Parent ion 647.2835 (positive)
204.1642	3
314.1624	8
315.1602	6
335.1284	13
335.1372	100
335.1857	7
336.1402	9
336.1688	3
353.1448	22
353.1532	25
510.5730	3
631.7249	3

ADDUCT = [2M+Na]+
NEUTRAL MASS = 312.1474
FORMULA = C18H20N2O3
RDBE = 10
SMILES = CC1CC(c2ccccc2)CN1C(=O)c1ccc(C(=O)O)n1C
NAME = 1-methyl-5-(2-methyl-4-phenylpyrrolidine-1-carbonyl)-1H-pyrrole-2-carboxylic acid
INSTRUMENT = Bruker timsTOF Pro 2
COLLISION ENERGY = 40 eV
CCS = 268.4
